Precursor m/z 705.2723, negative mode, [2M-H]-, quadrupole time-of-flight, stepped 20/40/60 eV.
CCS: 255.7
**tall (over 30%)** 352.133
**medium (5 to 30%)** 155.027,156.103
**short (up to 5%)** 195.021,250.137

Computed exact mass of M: 353.1394. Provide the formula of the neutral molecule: C18H24ClNO4. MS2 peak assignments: 352.133 C18H23ClNO4-; 156.103 C8H14NO2-; 155.027 C8H8ClO-. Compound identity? 3-{1-[2-(4-chloro-3,5-dimethylphenoxy)acetyl]piperidin-3-yl}propanoic acid. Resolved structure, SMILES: Cc1cc(OCC(=O)N2CCCC(CCC(=O)O)C2)cc(C)c1Cl.
